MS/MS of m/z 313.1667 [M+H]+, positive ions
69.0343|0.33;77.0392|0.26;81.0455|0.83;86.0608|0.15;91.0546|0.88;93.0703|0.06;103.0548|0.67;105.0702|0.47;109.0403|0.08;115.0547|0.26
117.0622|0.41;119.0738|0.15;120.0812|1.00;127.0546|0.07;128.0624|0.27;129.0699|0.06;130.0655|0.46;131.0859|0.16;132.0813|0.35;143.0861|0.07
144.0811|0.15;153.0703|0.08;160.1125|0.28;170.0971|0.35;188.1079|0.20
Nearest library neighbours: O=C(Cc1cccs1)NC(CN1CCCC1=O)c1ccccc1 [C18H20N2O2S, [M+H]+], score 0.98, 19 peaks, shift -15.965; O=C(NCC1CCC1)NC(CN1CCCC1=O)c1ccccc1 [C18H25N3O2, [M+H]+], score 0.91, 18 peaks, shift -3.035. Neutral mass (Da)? 312.1586. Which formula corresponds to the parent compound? C17H20N4O2. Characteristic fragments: 91.0546 = benzyl/tropylium, 77.0392 = phenyl. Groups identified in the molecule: amide, lactam, benzene ring, pyrazole. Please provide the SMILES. O=C(Cc1ccn[nH]1)NC(CN1CCCC1=O)c1ccccc1. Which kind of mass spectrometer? Bruker timsTOF Pro 2. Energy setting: 60 eV. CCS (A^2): 173.2.
